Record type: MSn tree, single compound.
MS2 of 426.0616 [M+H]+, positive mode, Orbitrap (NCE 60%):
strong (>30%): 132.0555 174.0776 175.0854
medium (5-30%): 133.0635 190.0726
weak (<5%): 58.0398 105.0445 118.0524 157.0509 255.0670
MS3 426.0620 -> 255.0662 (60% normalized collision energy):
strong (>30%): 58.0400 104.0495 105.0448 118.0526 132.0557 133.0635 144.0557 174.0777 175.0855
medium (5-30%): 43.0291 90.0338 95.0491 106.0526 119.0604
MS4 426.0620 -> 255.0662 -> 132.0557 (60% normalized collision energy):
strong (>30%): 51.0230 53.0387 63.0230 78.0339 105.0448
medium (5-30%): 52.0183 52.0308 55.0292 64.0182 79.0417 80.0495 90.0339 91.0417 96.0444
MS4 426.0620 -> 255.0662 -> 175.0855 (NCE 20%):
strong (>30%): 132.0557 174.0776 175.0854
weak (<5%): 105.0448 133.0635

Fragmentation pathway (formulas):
C15H14F2N7O2S2+ -(C7H3F2NS)-> C8H11N6O2S+ -(H2NO2S)-> C8H9N5+
- MolecularFormula: C15H13F2N7O2S2
- What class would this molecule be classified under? Benzenesulfonamides
- Compound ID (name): Cdk1/2 Inhibitor III
- Best-matching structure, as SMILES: c1ccc(F)c(NC(=S)n2nc(Nc3ccc(S(N)(=O)=O)cc3)nc2N)c1F
